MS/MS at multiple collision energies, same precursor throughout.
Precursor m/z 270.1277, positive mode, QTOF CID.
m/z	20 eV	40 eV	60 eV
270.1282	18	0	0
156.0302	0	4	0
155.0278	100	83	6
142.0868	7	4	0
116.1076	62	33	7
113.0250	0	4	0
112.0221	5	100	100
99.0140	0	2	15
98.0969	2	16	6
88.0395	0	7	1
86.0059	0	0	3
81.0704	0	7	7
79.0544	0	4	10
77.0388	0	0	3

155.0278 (C6H7N2OS+) dominates at low energy and 112.0221 (C5H6NS+) at high energy.
Fragmented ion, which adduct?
[M+H]+
Which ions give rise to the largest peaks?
155.0278 C6H7N2OS+, 116.1076 C6H14NO+, 112.0221 C5H6NS+, 99.0140 C4H5NS+, 98.0969 C6H12N+
Top-ranked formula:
C12H19N3O2S
Annotated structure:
O=C(NCCc1nccs1)N1CCCC(CO)C1
